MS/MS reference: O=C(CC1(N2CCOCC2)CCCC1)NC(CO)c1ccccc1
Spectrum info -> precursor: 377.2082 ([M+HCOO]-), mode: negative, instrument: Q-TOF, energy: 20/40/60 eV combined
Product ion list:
# high [> 30 %]
214.1241 [C14H16NO-]	331.2027 [C19H27N2O3-]
# mid [5–30 %]
301.1922 [C18H25N2O2-]
# low [≤ 5 %]
104.0500 [C7H6N-]
